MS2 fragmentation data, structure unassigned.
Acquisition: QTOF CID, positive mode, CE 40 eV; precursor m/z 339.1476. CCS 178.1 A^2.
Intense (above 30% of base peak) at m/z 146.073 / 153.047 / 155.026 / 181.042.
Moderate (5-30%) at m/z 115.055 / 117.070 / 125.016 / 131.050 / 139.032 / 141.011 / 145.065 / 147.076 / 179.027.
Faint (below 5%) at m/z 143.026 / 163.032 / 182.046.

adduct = [M+H]+
neutral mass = 338.1397
precursor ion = C17H24ClN2O3+
fragments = 181.042 C10H10ClO+; 179.027 C10H8ClO+; 155.026 C8H8ClO+; 153.047 C9H10Cl+; 145.065 C10H9O+; 141.011 C7H6ClO+; 139.032 C8H8Cl+; 125.016 C7H6Cl+
diagnostic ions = 125.016 = chlorobenzyl
formula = C17H23ClN2O3
rdbe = 7
groups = lactam, tertiary amine, benzene ring, aryl chloride
smiles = O=C1CCN(Cc2cc(Cl)ccc2OCC2CCCO2)CCN1
